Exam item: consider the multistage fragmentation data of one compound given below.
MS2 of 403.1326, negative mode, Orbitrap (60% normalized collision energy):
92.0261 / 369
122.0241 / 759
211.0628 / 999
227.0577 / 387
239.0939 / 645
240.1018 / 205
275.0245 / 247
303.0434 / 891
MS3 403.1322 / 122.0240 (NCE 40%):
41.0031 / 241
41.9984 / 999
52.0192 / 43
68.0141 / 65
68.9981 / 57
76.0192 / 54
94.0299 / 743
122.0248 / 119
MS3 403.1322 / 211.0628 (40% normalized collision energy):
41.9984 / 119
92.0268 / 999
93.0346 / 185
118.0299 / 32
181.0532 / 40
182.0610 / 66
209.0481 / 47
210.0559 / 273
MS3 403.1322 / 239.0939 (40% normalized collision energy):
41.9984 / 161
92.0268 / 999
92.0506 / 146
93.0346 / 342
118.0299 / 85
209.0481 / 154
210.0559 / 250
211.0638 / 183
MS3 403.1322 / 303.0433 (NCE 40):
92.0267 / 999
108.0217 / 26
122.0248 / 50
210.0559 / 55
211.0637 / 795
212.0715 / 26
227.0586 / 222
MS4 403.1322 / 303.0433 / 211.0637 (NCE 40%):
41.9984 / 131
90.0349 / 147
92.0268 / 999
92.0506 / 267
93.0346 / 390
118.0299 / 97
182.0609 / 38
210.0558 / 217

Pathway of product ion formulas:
C20H23N2O5S-, minus C6H12O gives C14H11N2O4S-, minus CH2NO2S gives C13H9NO2-
Question: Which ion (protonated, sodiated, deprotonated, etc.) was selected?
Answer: [M-H]-
Question: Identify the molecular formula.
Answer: C20H24N2O5S
Question: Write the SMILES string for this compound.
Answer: CCOc1cccc(C(=O)Nc2ccc(S(=O)(=O)NCC3CCCO3)cc2)c1
